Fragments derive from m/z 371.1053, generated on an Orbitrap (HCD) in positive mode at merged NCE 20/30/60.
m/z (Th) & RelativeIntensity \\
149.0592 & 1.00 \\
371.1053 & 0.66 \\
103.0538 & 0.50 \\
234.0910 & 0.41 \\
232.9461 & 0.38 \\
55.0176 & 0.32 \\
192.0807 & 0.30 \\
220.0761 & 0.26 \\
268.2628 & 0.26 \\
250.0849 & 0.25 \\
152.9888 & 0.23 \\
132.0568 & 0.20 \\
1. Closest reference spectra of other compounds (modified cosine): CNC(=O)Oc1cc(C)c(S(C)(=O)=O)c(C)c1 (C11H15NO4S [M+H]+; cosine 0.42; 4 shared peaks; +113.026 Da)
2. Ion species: [M+H]+
3. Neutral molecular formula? C19H18N2O4S
4. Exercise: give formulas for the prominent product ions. 234.0910 C16H12NO+; 220.0761 C15H10NO+; 192.0807 C14H10N+; 55.0176 C3H3O+
5. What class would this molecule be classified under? Benzenoids > Benzene and substituted derivatives > Benzenesulfonamides
6. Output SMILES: CCC(=O)NS(=O)(=O)c1ccc(-c2c(-c3ccccc3)noc2C)cc1
7. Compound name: Parecoxib
